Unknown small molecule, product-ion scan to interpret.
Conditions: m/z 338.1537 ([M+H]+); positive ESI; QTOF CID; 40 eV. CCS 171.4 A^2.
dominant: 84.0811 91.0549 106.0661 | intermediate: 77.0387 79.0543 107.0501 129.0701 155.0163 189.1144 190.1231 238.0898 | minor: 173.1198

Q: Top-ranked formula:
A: C16H23N3O3S
Q: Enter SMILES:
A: C=CCNC(=O)NCc1cccc(S(=O)(=O)N2CCCCC2)c1
